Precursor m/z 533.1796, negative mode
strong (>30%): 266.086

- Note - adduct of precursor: [2M-H]-
- Formula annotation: C13H17NO3S
- Precursor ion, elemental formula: C26H33N2O6S2-
- Which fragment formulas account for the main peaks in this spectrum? 266.086 C13H16NO3S-
- MS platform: Bruker timsTOF Pro 2
- Which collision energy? 20 eV
- CCS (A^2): 223.4
